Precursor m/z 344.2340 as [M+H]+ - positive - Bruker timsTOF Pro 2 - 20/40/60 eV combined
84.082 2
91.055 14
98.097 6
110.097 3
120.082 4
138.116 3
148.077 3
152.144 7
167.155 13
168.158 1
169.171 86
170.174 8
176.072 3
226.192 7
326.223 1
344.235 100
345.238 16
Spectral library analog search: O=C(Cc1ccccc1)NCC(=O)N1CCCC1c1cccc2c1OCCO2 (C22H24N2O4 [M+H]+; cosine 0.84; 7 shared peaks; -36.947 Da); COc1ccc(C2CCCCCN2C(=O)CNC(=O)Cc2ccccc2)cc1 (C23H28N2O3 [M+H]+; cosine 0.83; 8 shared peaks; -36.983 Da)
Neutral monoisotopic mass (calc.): 343.2260
Candidate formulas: C20H29N3O2 (+2.2 ppm), C10H27F2N9O2 (+3.3 ppm), C14H31F2N3O4 (-4.5 ppm), C15H29F4N3O (+6.0 ppm); 21 CHNOPSFCl formulas within 10 ppm
Which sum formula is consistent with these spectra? C20H29N3O2
Diagnostic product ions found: 91.055 = benzyl/tropylium; 84.082 = tetrahydropyridinium (piperidine type)
Any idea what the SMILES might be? CCC1CN2CCCCC2CN1C(=O)CNC(=O)Cc1ccccc1
